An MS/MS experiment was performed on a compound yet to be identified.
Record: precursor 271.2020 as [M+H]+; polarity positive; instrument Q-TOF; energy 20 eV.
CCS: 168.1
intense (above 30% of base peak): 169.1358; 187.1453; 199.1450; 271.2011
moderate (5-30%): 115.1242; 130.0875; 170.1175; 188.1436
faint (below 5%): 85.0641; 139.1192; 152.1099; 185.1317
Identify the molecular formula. C14H26N2O3
Suggested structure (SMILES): C1(C)CN(C(=O)CCOC2CCOCC2)CC(C)N1
